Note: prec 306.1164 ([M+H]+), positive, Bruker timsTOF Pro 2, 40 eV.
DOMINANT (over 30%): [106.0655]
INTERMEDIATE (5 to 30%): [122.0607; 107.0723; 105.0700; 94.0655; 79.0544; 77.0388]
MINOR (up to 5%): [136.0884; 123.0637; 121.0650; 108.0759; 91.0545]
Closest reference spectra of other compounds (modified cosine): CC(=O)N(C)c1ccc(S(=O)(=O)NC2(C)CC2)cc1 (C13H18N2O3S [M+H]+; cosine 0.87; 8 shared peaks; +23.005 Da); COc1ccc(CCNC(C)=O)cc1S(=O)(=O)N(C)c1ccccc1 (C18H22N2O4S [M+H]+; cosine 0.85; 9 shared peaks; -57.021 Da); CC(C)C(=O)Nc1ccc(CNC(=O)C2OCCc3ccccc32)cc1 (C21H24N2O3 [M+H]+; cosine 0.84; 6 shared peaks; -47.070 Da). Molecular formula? C16H19NO3S. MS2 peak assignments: 136.0884 C9H12O+; 121.0650 C8H9O+; 106.0655 C7H8N+; 105.0700 C8H9+; 94.0655 C6H8N+; 79.0544 C6H7+; 77.0388 C6H5+. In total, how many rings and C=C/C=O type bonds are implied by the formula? 8. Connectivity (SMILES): c1c(C)c(C)cc(OC)c1S(=O)(=O)Nc1ccc(C)cc1.
